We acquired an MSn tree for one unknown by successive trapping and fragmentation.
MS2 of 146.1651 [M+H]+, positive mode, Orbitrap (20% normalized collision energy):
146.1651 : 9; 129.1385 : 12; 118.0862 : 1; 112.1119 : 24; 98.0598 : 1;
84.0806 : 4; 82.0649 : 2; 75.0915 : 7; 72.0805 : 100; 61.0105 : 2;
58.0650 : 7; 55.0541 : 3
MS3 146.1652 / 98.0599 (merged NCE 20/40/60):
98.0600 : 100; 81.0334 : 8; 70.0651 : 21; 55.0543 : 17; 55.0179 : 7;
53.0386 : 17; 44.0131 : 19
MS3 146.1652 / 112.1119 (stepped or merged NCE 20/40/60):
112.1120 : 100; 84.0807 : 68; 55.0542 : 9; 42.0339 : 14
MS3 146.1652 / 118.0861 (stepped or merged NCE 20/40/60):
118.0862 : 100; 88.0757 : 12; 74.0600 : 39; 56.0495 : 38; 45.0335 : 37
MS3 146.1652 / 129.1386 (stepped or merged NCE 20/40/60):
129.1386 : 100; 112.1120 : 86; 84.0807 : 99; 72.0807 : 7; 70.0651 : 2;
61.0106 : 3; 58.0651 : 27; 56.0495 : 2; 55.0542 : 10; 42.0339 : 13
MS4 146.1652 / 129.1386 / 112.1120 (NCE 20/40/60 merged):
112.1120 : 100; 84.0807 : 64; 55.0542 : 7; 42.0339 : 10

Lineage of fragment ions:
C7H20N3+, minus H6N2 gives C7H14N+
C7H20N3+, minus H3N gives C7H17N2+, minus H3N gives C7H14N+
Formula	C7H19N3
Class	Organic nitrogen compounds > Organonitrogen compounds > Amines
Np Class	Alkaloids > Ornithine alkaloids
Name	spermidine
Smiles	NCCCCNCCCN
